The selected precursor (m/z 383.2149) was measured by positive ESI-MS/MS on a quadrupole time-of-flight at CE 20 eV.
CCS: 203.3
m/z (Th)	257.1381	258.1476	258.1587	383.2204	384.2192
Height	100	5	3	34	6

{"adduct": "[M+Na]+", "formula": "C18H28N6O2", "smiles": "Cc1nn(C)c(C)c1C1C(NCc2noc(C(C)(C)C)n2)CC(=O)N1C"}
